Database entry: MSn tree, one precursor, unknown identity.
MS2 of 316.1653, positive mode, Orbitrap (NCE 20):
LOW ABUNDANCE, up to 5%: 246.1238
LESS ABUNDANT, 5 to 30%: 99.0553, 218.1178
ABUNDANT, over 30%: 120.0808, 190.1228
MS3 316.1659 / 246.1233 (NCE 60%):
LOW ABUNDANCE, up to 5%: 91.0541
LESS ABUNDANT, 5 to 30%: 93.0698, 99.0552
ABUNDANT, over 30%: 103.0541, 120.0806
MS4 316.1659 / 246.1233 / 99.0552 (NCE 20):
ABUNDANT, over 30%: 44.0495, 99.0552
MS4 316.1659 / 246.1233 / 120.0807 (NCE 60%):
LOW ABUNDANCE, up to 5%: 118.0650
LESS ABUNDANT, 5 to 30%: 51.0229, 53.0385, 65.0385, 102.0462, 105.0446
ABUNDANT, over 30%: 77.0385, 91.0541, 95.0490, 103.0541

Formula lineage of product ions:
C17H22N3O3+, minus C4H6O gives C13H16N3O2+, minus C9H9NO gives C4H7N2O+
C17H22N3O3+, minus C4H6O gives C13H16N3O2+, minus C5H6N2O2 gives C8H10N+
adduct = [M+H]+
formula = C17H21N3O3
smiles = Cc1cc(NC(=O)C(Cc2ccccc2)NC(=O)C(C)C)no1
